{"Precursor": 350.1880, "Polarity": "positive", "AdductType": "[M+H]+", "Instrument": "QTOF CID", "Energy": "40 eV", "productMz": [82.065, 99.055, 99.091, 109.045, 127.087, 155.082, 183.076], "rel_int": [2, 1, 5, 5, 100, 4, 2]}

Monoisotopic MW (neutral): 349.1802
Q: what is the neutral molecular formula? C18H24FN3O3
Interpreted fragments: 127.087 C6H11N2O+; 109.045 C7H6F+; 99.091 C5H11N2+
Annotation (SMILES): C1(=O)C(=O)N(CC)CCN1CC(=O)NCC(C)(C)c1ccccc1F
Compound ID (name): 2-(4-ethyl-2,3-dioxopiperazin-1-yl)-N-[2-(2-fluorophenyl)-2-methylpropyl]acetamide
